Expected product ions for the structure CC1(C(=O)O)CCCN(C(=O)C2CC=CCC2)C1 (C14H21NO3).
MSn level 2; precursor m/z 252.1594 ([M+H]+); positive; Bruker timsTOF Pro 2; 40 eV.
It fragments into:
idx,M/Z,INTENSITY
1,98.097,100
2,81.070,81
3,79.054,28
4,144.102,16
5,126.092,9
6,70.066,5
7,124.076,4
8,77.039,3
9,206.154,3
Collision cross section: 154.4
